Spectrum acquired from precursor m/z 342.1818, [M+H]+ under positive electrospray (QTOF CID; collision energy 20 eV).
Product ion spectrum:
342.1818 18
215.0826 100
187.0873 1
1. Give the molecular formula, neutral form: C19H23N3O3
2. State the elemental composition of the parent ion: C19H24N3O3+
3. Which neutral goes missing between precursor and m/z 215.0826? C7H13NO
4. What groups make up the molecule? amide, benzene ring, morpholine
5. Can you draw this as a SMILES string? O=C(CCCc1nnc(-c2ccccc2)o1)N1CCOC2CCCC21
